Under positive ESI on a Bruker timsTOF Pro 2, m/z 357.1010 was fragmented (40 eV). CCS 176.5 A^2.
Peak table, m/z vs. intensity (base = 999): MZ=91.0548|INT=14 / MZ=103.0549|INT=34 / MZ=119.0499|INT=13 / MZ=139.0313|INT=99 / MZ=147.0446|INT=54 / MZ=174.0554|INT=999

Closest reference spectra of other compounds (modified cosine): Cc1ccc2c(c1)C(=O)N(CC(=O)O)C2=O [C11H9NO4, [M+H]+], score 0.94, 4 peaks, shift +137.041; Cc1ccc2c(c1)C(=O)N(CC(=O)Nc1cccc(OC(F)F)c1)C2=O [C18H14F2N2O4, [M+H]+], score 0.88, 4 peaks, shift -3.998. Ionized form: [M+H]+. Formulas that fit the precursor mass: C10H10F6N8 (+1.3 ppm), C19H17ClN2O3 (+2.7 ppm), C17H13FN4O4 (+4.6 ppm), C8H19ClF2N4O7 (+7.6 ppm), C13H22ClFN2O4S (-10.0 ppm); 117 CHNOPSFCl formulas within 10 ppm. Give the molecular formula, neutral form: C19H17ClN2O3. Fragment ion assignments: 174.0554 C10H8NO2+; 147.0446 C9H7O2+; 139.0313 C8H8Cl+; 103.0549 C8H7+. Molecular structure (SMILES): Cc1ccc2c(c1)C(=O)N(CC(=O)NCCc1cccc(Cl)c1)C2=O.
